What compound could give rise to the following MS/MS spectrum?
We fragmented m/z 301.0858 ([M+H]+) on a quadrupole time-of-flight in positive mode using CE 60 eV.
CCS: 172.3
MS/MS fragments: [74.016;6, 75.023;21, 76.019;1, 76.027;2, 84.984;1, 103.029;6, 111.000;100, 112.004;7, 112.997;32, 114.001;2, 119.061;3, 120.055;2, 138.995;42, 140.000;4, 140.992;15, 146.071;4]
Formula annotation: C15H13ClN4O
What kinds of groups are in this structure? amide, aniline nitrogen, nitrile, benzene ring, pyridine, aryl chloride
SMILES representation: c1(C(=O)NCCNc2ccc(C#N)cn2)ccccc1Cl
